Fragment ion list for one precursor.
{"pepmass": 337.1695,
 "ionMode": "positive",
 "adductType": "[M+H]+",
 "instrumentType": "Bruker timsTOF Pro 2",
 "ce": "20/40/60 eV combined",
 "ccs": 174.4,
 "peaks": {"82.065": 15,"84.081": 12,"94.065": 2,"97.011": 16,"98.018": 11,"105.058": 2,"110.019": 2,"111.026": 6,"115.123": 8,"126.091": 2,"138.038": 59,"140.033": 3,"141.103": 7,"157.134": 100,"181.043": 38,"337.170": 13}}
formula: C16H24N4O2S
smiles: CC(=O)N1CCC(CN(C)C(=O)NCc2nc(C3CC3)cs2)C1
